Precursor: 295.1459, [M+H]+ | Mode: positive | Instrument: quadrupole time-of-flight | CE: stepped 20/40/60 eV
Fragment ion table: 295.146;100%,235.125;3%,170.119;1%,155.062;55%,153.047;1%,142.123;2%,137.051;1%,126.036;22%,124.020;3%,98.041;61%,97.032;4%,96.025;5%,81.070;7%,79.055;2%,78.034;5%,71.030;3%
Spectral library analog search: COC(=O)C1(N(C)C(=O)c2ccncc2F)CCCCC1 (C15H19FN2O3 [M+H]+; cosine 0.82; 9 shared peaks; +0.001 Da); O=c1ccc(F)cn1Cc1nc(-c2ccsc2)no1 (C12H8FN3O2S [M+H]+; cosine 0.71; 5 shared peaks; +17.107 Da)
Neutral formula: C15H19FN2O3
Precursor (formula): C15H20FN2O3+
Annotate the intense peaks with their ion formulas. 155.062 C7H8FN2O+, 126.036 C6H5FNO+, 98.041 C5H5FN+
Ring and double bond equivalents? 7
Translate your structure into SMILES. COC(=O)C1(N(C)C(=O)c2cncc(F)c2)CCCCC1
